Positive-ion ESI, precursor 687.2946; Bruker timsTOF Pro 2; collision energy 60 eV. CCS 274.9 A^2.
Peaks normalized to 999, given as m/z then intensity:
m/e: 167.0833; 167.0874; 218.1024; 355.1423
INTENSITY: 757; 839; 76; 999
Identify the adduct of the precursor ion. [2M+Na]+
What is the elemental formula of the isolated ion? C42H40N4NaO4+
Formula: C21H20N2O2
Detected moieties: amide, benzene ring, pyridine
Molecular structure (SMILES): Cc1ccc(NC(=O)COC(c2ccccc2)c2ccccc2)nc1
